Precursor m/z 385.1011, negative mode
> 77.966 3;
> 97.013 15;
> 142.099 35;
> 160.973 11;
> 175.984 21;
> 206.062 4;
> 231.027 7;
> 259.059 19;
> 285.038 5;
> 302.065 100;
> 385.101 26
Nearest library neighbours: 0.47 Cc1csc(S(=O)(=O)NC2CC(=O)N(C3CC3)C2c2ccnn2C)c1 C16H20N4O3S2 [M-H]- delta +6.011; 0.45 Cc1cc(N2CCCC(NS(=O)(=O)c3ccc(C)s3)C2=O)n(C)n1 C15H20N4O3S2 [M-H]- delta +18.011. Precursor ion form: [M-H]-. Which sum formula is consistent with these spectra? C15H22N4O4S2. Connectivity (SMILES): C(=O)(CN1CCN(S(=O)(=O)c2ccc(C)s2)CC1)NC(=O)NC1CC1. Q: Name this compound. 3-cyclopropyl-1-(2-{4-[(5-methylthiophen-2-yl)sulfonyl]piperazin-1-yl}acetyl)urea. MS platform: Bruker timsTOF Pro 2. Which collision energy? 20/40/60 eV combined. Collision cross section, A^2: 184.2.
